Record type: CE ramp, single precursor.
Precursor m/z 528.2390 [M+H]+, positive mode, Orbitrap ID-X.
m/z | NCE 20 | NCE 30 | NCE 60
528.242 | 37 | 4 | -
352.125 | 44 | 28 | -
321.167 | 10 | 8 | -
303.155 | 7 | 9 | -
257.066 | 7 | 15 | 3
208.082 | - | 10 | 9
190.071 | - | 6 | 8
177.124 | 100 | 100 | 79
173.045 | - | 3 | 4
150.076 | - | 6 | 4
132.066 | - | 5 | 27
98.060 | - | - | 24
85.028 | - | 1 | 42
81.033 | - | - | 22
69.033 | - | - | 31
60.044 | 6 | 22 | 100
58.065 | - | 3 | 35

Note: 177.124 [C7H17N2O3+] is the top peak at low CE, replaced by 60.044 [C2H6NO+] once the energy is high.
1. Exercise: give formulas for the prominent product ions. 352.125 C13H22NO10+; 257.066 C11H13O7+; 177.124 C7H17N2O3+; 132.066 C5H10NO3+; 98.060 C5H8NO+; 85.028 C4H5O2+; 81.033 C5H5O+; 69.033 C4H5O+
2. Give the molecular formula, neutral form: C20H37N3O13
3. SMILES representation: CNC1CC(N)C(O)C(OC2OC(CO)C(O)C3OC4(OC(C(N)CO)C(O)C(O)C4O)OC23)C1O
4. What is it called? hygromycin b
